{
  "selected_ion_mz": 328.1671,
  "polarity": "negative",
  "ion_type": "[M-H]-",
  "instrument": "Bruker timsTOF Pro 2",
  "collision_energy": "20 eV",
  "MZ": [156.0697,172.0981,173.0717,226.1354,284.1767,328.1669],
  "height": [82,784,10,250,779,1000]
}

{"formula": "C18H23N3O3", "smiles": "CC1(C)CN(Cc2cc(-c3ccccc3)n[nH]2)CC(CC(=O)O)O1"}
